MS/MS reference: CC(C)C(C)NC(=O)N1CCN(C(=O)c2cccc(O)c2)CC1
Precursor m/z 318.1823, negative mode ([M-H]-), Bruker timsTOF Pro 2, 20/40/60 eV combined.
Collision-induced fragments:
m/z (Th)	Height	label
93.0336	182	C6H5O-
136.0388	76	C7H6NO2-
146.0628	76
162.0534	128
203.0871	74
205.0970	1000	C11H13N2O2-
318.1813	356	C17H24N3O3-
Ion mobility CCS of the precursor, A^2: 187.9
